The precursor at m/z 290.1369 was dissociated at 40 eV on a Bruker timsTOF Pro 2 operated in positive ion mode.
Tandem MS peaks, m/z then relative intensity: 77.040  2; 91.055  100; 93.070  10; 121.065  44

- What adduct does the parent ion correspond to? [M+H]+
- Give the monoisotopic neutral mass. 289.1290
- The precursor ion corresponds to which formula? C14H19F3NO2+
- Product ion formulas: 121.065 C8H9O+, 93.070 C7H9+, 91.055 C7H7+
- m/z 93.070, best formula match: C7H9+
- Single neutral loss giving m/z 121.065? C6H10F3NO
- Anything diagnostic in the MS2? 91.055 = benzyl/tropylium
- Which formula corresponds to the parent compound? C14H18F3NO2
- Unsaturation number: 5
- Which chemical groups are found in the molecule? alcohol, methoxy, tertiary amine, benzene ring, piperidine, trifluoromethyl
- Resolved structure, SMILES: COc1ccccc1CN1CCC(O)(C(F)(F)F)CC1
